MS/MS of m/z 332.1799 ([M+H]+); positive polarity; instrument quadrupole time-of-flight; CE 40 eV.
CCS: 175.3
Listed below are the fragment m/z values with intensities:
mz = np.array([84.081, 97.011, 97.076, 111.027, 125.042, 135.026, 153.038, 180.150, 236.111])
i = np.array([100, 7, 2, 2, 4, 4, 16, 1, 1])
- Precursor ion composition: C18H26N3OS+
- The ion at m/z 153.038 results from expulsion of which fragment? C10H17N3
- Candidate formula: C18H25N3OS
- Give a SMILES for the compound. Cc1cc(C)n(C2CCCN(C(=O)CCCc3cccs3)C2)n1
